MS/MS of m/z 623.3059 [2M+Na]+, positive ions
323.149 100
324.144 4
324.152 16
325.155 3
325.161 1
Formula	C16H20N4O2
Fragments	323.149 C16H20N4NaO2+
Instrument	Bruker timsTOF Pro 2
Collision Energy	40 eV
Ccs	236.0
